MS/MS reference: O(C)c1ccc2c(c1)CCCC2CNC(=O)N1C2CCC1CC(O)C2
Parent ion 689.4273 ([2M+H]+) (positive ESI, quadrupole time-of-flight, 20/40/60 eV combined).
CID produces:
93.0700 109
128.1079 136
136.0753 39
154.0874 172
175.1119 202
345.2173 999
CCS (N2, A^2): 266.8
